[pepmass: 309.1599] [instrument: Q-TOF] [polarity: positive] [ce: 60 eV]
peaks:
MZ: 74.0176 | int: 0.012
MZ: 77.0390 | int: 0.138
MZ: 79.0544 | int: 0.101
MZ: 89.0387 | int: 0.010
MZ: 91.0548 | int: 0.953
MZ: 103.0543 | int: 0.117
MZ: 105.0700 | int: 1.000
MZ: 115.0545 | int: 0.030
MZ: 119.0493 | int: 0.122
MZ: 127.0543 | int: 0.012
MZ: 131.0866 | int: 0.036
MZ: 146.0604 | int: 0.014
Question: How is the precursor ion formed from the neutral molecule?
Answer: [M+H]+
Question: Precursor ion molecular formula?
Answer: C19H21N2O2+
Question: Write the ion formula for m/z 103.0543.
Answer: C8H7+
Question: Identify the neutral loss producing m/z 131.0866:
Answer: C9H10N2O2
Question: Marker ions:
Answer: 91.0548 = benzyl/tropylium; 77.0390 = phenyl
Question: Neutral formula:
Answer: C19H20N2O2
Question: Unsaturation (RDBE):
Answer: 11
Question: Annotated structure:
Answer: O=C(NC1COc2ccccc21)N1CCCc2ccccc2C1
